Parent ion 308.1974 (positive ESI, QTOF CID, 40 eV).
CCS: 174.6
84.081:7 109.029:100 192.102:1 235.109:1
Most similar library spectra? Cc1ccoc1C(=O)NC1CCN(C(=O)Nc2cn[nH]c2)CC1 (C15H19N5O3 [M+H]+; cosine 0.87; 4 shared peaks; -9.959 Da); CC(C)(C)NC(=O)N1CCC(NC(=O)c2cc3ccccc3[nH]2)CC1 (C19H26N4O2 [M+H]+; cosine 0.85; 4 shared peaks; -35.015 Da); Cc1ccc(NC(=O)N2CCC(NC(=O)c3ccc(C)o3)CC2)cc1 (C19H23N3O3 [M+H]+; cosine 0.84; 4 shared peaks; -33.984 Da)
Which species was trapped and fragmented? [M+H]+
Candidate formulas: C16H25N3O3 (+1.7 ppm), C14H27F2N3S (+2.4 ppm), C14H30NO4P (-3.7 ppm), C15H30ClNO3 (-4.2 ppm), C16H25F4N (-7.1 ppm); 14 CHNOPSFCl formulas within 10 ppm
Composition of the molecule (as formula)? C16H25N3O3
Any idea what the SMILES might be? Cc1occc1C(=O)NC1CCN(C(=O)NCC(C)C)CC1
